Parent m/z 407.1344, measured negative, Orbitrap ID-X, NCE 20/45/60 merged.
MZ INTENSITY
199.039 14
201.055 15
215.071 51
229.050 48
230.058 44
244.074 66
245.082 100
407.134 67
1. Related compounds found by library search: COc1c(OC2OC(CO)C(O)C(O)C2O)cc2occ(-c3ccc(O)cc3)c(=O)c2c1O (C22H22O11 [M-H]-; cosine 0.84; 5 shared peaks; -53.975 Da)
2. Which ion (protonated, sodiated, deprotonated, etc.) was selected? [M-H]-
3. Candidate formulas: C13H25Cl2F3N6O (-0.5 ppm), C20H24O9 (-0.9 ppm), C11H21ClF4N8O2 (+1.1 ppm), C10H21F4N8O3P (+1.6 ppm), C17H16F4N8 (-4.2 ppm); 87 CHNOPSFCl formulas within 5 ppm
4. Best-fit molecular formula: C20H24O9
5. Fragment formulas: 245.082 C14H13O4-, 244.074 C14H12O4-, 230.058 C13H10O4-, 229.050 C13H9O4-, 215.071 C13H11O3-, 201.055 C12H9O3-, 199.039 C12H7O3-
6. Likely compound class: Organooxygen compounds
7. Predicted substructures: ketone; phenol; alcohol; methoxy; glycoside; benzene ring
8. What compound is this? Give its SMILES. OC1C(CO)OC(Oc2cc(OC)c3c(O)c(C(C)=O)c(C)cc3c2)C(O)C1O
9. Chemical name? Tinnevellin glucoside
10. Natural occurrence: Senna alexandrina
